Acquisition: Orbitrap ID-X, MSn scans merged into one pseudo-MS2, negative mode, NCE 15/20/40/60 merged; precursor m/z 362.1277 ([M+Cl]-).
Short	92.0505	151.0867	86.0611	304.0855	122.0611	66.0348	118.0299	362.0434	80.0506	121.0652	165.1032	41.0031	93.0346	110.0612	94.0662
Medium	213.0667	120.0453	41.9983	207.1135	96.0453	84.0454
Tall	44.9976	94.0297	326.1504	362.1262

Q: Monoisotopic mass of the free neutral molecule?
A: 327.1583
Q: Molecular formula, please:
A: C18H21N3O3
Q: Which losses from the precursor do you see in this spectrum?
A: ClH (hydrogen chloride) to 326.1504
Q: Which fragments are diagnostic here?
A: 41.9983 = cyanate
Q: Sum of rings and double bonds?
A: 10
Q: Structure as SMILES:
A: C1CN(CCn2cc(C(=O)Nc3ccccc3)ccc2=O)CCO1
Q: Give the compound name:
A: 1-[2-(MORPHOLIN-4-YL)ETHYL]-6-OXO-N-PHENYL-1,6-DIHYDROPYRIDINE-3-CARBOXAMIDE
